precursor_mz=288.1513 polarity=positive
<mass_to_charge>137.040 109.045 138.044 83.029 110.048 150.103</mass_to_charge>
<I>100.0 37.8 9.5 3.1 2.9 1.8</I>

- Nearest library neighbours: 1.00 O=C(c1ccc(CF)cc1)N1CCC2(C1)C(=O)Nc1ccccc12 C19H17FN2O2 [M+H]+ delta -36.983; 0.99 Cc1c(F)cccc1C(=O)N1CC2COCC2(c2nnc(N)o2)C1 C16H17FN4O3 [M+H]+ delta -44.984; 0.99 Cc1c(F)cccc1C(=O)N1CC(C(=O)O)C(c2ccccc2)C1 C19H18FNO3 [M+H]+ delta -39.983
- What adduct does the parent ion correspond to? [M+H]+
- exact_mass_neutral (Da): 287.1434
- Which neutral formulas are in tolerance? C16H18FN3O (+2.2 ppm), C8H22FN5O3S (+4.5 ppm), C11H18F5N3 (+6.7 ppm), C11H24F2NO3P (-7.5 ppm); 17 CHNOPSFCl formulas within 10 ppm
- Anyone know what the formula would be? C16H18FN3O
- Which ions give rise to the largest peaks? 137.040 C8H6FO+; 109.045 C7H6F+
- Peaks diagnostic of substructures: 109.045 = fluorobenzyl
- Candidate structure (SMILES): Cc1ccc(C(=O)N2CCCC(c3ccn[nH]3)C2)cc1F
- Instrument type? Bruker timsTOF Pro 2
- Collision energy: 40 eV
- Collision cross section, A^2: 165.1
